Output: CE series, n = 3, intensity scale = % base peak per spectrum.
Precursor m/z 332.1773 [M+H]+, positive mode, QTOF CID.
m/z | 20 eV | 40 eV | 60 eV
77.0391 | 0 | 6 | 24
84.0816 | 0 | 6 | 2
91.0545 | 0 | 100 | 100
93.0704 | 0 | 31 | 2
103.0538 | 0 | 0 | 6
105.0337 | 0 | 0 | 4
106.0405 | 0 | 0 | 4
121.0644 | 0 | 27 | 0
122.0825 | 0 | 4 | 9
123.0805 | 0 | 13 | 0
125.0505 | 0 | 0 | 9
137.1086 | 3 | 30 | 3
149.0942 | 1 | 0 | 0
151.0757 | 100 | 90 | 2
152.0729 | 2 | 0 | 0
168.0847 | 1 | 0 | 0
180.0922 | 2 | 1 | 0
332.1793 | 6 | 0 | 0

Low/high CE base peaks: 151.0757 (C9H11O2+) / 91.0545 (C7H7+).
Which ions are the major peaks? 151.0757 C9H11O2+; 121.0644 C8H9O+; 91.0545 C7H7+; 77.0391 C6H5+. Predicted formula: C18H22FN3O2. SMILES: n1cccc(F)c1N1CCC(NCc2c(OC)cccc2OC)C1. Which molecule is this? N-[(2,6-dimethoxyphenyl)methyl]-1-(3-fluoropyridin-2-yl)pyrrolidin-3-amine.
